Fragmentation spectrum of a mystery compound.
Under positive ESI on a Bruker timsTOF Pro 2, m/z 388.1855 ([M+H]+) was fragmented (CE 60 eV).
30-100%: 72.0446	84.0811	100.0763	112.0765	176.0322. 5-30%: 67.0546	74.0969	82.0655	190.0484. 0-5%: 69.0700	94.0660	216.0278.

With [M+H]+ as the ion type, we get M = 388.1855 - 1.0073 = 387.1782.
My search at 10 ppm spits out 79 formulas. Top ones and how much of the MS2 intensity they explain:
C13H22FN9O4 +0.9 ppm, 100%
C11H24F3N9OS +1.5 ppm, 100%
C20H25N3O5 -3.1 ppm, 100%
C18H24F3N3O3 +3.2 ppm, 100%
C16H21N9O3 +3.8 ppm, 100%
In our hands C18H24F3N3O3 and C20H25N3O5 covered the product ions equally; we went with C18H24F3N3O3 (+3.2 ppm, RDBE 7).
Going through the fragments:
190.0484 C8H7F3NO+, loss of C10H18N2O2
176.0322 C7H5F3NO+, loss of C11H20N2O2
112.0765 C6H10NO+, loss of C12H15F3N2O2
100.0763 C5H10NO+, loss of C13H15F3N2O2
84.0811 C5H10N+, loss of C13H15F3N2O3; tetrahydropyridinium (piperidine type)
82.0655 C5H8N+, loss of C13H17F3N2O3
74.0969 C4H12N+, loss of C14H13F3N2O3
72.0446 C3H6NO+, loss of C15H19F3N2O2
67.0546 C5H7+, loss of C13H18F3N3O3
Our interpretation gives N1,N1-diethyl-N3-[4-(trifluoromethoxy)phenyl]piperidine-1,3-dicarboxamide (C18H24F3N3O3): CCN(CC)C(=O)N1CCCC(C(=O)Nc2ccc(OC(F)(F)F)cc2)C1
